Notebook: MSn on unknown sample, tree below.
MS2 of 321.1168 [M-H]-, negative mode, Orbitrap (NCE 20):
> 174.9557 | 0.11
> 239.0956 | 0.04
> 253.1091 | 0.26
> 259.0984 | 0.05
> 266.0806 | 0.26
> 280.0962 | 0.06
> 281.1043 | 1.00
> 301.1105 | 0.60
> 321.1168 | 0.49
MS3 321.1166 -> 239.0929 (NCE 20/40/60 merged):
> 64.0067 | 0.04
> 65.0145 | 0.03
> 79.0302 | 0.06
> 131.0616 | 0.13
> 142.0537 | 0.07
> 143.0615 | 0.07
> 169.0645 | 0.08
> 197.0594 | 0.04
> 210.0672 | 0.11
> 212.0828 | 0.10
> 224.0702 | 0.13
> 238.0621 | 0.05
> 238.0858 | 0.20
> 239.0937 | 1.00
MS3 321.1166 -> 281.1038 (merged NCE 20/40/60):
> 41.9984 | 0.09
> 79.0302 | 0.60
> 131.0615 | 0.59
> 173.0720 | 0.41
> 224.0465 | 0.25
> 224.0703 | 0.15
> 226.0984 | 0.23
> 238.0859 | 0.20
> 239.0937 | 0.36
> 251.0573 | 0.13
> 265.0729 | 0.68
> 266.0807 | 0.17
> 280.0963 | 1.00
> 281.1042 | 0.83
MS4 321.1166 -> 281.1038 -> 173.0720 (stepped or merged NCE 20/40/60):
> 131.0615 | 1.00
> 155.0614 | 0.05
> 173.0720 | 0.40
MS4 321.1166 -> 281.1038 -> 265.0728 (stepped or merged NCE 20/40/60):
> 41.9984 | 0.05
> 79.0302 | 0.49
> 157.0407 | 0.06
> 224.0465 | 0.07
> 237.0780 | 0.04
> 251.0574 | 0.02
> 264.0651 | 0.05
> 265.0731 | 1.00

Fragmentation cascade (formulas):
C15H15F2N4O2- -(C2H4F2O)-> C13H11N4O-
C15H15F2N4O2- -(F2H2)-> C15H13N4O2- -(C5H4N2O)-> C10H9N2O-
C15H15F2N4O2- -(F2H2)-> C15H13N4O2- -(CH4)-> C14H9N4O2-
FORMULA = C15H16F2N4O2
NAME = N-[5-(difluoromethyl)-1-methyl-1H-pyrazol-4-yl]-3-acetamido-4-methylbenzamide
SMILES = CC(=O)Nc1cc(C(=O)Nc2cnn(C)c2C(F)F)ccc1C
